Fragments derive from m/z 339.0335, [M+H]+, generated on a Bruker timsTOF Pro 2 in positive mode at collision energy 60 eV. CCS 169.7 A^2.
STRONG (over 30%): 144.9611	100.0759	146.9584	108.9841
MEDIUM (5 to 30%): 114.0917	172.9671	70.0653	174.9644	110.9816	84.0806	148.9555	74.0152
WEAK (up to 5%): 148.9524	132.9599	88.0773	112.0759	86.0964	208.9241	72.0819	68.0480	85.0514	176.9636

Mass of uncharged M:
338.0259
Anyone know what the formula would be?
C12H16Cl2N2O3S
Ion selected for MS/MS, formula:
C12H17Cl2N2O3S+
Loss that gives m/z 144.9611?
C6H14N2O3S
Any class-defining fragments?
100.0759 = methylene-morpholinium
Putative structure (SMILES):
O=S(=O)(NCCN1CCOCC1)c1cc(Cl)ccc1Cl
Compound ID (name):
2,5-dichloro-N-[2-(morpholin-4-yl)ethyl]benzene-1-sulfonamide
